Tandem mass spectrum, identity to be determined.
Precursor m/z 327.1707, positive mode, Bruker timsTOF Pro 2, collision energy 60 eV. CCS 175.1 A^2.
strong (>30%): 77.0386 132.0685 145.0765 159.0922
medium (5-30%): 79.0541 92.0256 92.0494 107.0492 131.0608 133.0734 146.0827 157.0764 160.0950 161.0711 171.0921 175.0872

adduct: [M+H]+
formula: C19H22N2O3
groups: alcohol, methoxy, benzene ring, imidazole
smiles: COc1cccc(OCCCn2c(CCO)nc3ccccc32)c1
